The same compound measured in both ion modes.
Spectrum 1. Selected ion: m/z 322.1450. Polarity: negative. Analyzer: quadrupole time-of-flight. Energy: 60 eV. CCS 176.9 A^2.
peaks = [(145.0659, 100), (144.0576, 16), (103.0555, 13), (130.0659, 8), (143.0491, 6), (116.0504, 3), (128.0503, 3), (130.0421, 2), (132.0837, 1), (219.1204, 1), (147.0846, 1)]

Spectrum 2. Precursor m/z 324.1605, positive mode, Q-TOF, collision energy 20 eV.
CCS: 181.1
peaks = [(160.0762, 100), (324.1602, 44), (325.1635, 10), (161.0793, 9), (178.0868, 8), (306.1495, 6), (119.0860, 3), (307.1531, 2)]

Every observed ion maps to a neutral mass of 323.1523 from 322.1450 as [M-H]-, 323.1532 from 324.1605 as [M+H]+.
Question: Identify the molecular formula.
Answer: C20H21NO3
Question: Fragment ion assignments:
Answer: from the [M-H]- precursor, 145.0659 C10H9O-, 144.0576 C10H8O-, 143.0491 C10H7O-, 130.0659 C9H8N-, 103.0555 C8H7-
Question: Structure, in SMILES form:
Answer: Cc1ccc(CC(=O)N2CCc3cccc(C(=O)O)c3C2)cc1C
